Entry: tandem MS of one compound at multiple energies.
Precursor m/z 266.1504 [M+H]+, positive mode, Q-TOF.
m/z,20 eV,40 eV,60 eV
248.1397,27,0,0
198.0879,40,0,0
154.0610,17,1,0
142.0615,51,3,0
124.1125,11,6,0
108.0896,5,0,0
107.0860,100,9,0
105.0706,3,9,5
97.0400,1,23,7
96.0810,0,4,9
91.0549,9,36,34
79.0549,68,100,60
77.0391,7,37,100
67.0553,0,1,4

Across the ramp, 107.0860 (C8H11+) is the base peak at the low end and 77.0391 (C6H5+) at the high end.
Question: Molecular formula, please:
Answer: C13H19N3O3
Question: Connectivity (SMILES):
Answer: Cc1nonc1CC(=O)N1CCC(O)CC12CCC2
Question: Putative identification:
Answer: 1-{8-hydroxy-5-azaspiro[3.5]nonan-5-yl}-2-(4-methyl-1,2,5-oxadiazol-3-yl)ethan-1-one
